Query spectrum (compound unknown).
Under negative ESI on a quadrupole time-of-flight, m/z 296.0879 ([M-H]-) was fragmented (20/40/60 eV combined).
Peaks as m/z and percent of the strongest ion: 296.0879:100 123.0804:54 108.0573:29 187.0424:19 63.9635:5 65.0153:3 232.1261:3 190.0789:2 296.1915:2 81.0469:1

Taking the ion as [M-H]-, the neutral mass is 296.0879 + 1.0073 = 297.0952 Da.
Taking C13H16FN3O2S from the 35 candidates at 10 ppm (+1.5 ppm error, RDBE 7).
How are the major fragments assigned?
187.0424 C6H9N3O2S-, loss of C7H6F
63.9635 O2S-, loss of C13H15FN3
Rough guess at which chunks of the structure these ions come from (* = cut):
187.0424 *S(=O)(=O)Nc1ccnn1C(C)C
It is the C13H16FN3O2S compound drawn as CC(C)n1nccc1NS(=O)(=O)Cc1cccc(F)c1.
